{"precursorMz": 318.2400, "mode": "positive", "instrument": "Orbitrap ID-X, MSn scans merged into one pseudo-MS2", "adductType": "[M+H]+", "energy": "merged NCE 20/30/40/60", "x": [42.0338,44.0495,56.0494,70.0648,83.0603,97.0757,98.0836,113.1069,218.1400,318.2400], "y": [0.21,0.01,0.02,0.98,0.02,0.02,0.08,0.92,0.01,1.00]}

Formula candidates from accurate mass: C16H27N7 (-0.2 ppm), C18H30F3N (-1.0 ppm), C13H28FN7O (-3.8 ppm), C15H31N3O4 (+4.0 ppm). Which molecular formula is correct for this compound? C16H27N7. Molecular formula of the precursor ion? C16H28N7+. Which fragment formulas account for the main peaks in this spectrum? 113.1069 C6H13N2+, 98.0836 C5H10N2+, 70.0648 C4H8N+, 42.0338 C2H4N+. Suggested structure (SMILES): CCN(CC)c1cc(C)nc2nc(CN3CCN(C)CC3)nn12. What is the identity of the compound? N,N-DIETHYL-5-METHYL-2-[(4-METHYLPIPERAZIN-1-YL)METHYL]-[1,2,4]TRIAZOLO[1,5-A]PYRIMIDIN-7-AMINE.
